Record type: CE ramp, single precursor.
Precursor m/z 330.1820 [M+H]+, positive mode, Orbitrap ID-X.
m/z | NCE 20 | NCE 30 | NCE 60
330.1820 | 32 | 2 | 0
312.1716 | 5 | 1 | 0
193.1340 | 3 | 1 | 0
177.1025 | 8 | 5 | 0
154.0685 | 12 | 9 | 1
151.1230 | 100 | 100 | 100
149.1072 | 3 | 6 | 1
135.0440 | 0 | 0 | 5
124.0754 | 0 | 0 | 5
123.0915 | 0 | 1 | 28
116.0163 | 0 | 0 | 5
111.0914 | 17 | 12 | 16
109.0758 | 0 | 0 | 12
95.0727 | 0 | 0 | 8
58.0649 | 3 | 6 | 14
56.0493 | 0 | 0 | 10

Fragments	151.1230 C9H15N2+, 123.0915 C7H11N2+, 111.0914 C6H11N2+, 109.0758 C6H9N2+, 58.0649 C3H8N+, 56.0493 C3H6N+
Formula	C18H23N3O3
Smiles	CCC(NC(=O)Cc1cccc(C(=O)O)c1)c1c(C)nn(C)c1C
